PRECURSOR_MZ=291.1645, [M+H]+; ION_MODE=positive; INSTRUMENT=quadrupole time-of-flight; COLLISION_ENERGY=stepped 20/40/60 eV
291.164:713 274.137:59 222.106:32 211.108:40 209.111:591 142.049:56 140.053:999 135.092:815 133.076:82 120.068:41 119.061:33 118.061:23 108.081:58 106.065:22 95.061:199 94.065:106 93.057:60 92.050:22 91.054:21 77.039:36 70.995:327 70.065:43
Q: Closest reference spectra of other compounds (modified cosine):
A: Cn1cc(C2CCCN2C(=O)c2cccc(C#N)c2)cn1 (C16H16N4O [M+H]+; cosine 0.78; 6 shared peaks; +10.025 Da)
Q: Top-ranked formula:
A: C15H22N4S
Q: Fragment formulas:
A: 209.111 C11H17N2S+; 140.053 C7H10NS+; 135.092 C8H11N2+; 95.061 C5H7N2+; 94.065 C6H8N+
Q: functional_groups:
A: tertiary amine, pyrrolidine, pyrazole, thiazole
Q: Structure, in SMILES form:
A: CC(C)c1nc(CN2CCCC2c2cnn(C)c2)cs1
